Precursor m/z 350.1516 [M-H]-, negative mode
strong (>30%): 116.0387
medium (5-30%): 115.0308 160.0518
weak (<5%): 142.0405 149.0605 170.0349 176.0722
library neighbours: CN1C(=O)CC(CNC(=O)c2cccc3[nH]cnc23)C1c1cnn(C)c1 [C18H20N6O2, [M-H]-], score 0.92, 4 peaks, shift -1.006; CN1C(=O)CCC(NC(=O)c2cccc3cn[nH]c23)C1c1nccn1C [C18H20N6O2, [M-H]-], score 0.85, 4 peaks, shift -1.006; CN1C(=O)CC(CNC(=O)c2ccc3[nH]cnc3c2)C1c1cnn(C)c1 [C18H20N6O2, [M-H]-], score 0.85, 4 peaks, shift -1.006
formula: C20H21N3O3
fragments: 160.0518 C8H6N3O-, 116.0387 C7H4N2-, 115.0308 C7H3N2-
smiles: CCOc1cc2c(cc1CNC(=O)c1ccc3[nH]cnc3c1)OC(C)C2
instrument: Bruker timsTOF Pro 2
collision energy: 60 eV
ccs: 196.1
